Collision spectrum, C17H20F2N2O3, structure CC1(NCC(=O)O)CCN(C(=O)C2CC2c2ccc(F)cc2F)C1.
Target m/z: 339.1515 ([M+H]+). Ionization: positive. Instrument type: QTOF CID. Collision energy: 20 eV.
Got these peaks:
    84.081/511 = C5H10N+
    181.047/276 = C10H7F2O+
    264.120/999 = C15H16F2NO+
    293.147/58 = C16H19F2N2O+
    339.152/458 = C17H21F2N2O3+
